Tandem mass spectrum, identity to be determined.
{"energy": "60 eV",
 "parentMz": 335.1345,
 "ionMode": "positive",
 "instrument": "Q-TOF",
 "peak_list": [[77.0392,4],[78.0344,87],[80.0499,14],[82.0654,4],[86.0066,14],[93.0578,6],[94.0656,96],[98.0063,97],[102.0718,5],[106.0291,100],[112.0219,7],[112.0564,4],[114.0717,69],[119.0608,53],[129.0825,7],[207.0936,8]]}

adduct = [M+H]+
neutral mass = 334.1264
precursor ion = C16H20FN4OS+
fragments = 207.0936 C11H12FN2O+; 119.0608 C7H7N2+; 114.0717 C6H9FN+; 106.0291 C6H4NO+; 98.0063 C4H4NS+; 94.0656 C6H8N+; 80.0499 C5H6N+; 78.0344 C5H4N+
formula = C16H19FN4OS
rdbe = 9
groups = amide, tertiary amine, pyridine, pyrrolidine, thiazole
name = N-{[(2S,4S)-4-fluoro-1-[(1,3-thiazol-2-yl)methyl]pyrrolidin-2-yl]methyl}-N-methylpyridine-4-carboxamide
smiles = CN(CC1CC(F)CN1Cc1nccs1)C(=O)c1ccncc1
